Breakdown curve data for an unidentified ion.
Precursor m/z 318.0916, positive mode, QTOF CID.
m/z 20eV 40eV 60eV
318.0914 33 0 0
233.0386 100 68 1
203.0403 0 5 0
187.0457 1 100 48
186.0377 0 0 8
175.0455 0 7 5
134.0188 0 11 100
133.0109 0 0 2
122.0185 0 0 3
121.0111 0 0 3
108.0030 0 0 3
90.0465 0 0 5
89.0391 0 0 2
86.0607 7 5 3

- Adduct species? [M+H]+
- Assign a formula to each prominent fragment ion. 233.0386 C11H9N2O2S+, 187.0457 C11H9NS+
- From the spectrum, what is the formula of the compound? C15H15N3O3S
- Structure, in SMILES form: O=C1CCCN1CCc1nc(-c2ccc([N+](=O)[O-])cc2)cs1
